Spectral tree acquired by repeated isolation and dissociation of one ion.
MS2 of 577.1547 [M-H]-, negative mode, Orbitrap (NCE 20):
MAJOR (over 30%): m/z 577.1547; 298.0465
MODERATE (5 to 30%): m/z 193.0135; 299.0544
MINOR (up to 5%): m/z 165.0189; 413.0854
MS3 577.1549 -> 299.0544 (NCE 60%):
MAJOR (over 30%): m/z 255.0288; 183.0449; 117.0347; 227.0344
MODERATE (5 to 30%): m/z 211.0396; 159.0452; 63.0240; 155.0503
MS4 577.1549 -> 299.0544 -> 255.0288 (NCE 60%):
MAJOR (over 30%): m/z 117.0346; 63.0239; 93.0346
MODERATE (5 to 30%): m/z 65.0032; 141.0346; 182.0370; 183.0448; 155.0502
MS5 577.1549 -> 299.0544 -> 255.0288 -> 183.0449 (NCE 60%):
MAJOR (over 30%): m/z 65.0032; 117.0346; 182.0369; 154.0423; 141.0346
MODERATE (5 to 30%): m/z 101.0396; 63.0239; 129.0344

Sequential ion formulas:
C27H29O14- -(C11H18O8)-> C16H11O6- -(C2H4O)-> C14H7O5-
1. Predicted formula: C27H30O14
2. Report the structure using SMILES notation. o1c(-c2ccc(O)cc2)c(OC2OC(CO)C(O)C2OC2OC(C)C(O)C(O)C2O)c(=O)c2c(O)cc(OC)cc12
